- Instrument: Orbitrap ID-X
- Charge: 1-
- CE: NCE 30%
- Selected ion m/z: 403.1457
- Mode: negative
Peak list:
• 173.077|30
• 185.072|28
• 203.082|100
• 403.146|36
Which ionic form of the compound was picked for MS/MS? [M-H]-. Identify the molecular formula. C24H21FN2O3. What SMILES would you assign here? CC(C(=O)Nc1cc(C#N)ccc1CCCC(=O)O)c1ccc(F)c2ccccc12. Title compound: ONO-AE3-208.
